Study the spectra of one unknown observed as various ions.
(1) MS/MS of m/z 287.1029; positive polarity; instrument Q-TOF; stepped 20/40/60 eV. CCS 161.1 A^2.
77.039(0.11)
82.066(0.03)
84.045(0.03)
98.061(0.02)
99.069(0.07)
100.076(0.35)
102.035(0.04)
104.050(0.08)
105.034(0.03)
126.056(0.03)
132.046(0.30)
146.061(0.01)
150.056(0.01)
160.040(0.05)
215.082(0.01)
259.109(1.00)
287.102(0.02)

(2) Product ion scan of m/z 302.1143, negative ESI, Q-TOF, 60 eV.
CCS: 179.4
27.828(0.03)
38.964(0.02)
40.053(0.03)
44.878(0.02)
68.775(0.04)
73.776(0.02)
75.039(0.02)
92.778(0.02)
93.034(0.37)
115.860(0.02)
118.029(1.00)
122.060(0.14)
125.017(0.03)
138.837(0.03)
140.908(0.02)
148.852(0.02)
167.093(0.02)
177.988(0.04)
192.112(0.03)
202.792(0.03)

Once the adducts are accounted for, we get 303.1222 from 287.1029 as [M+H-NH3]+, 303.1216 from 302.1143 as [M-H]-.
1. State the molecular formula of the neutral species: C15H17N3O4
2. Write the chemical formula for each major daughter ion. from the [M-H]- precursor, 122.060 C7H8NO-; 118.029 C7H4NO-; 93.034 C6H5O-
3. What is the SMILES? CC1OCCN(C(=O)Cc2noc3ccccc23)C1C(N)=O
4. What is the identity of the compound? (2R,3S)-4-[2-(1,2-benzoxazol-3-yl)acetyl]-2-methylmorpholine-3-carboxamide
